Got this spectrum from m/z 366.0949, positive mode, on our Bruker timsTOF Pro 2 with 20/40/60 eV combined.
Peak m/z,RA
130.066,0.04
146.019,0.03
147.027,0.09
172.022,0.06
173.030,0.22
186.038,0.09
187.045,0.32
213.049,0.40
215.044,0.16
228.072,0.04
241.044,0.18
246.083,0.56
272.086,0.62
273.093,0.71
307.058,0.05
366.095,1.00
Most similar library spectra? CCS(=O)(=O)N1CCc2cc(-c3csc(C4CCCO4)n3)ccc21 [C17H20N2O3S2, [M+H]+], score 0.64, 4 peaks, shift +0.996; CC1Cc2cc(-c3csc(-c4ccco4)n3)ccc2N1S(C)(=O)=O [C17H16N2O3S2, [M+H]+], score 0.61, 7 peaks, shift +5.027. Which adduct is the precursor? [M+H]+. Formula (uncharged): C16H19N3O3S2. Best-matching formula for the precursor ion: C16H20N3O3S2+. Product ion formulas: 272.086 C14H14N3OS+; 246.083 C13H14N2OS+; 213.049 C12H9N2S+. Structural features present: amide; aniline nitrogen; sulfonamide; benzene ring; thiazole. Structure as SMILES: CCS(=O)(=O)N1CCc2cc(-c3csc(CC(=O)NC)n3)ccc21.
